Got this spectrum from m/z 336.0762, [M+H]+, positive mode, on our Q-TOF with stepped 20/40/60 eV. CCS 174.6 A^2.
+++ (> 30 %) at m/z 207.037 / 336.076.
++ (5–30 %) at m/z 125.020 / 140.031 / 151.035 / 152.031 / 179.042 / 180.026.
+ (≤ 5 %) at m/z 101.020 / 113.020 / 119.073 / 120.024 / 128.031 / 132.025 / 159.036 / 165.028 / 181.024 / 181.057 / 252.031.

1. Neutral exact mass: 335.0682
2. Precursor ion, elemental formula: C16H10F4N3O+
3. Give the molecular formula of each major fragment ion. 207.037 C10H5F2N2O+, 181.057 C9H7F2N2+, 140.031 C7H4F2N+, 120.024 C7H3FN+, 113.020 C6H3F2+
4. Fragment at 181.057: C9H7F2N2+
5. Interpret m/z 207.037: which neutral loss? C6H5F2N
6. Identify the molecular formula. C16H9F4N3O
7. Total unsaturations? 12
8. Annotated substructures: amide; benzene ring; pyrazole; aryl fluoride
9. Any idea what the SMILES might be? O=C(Nc1cc(F)ccc1F)c1cnn(-c2ccc(F)cc2F)c1
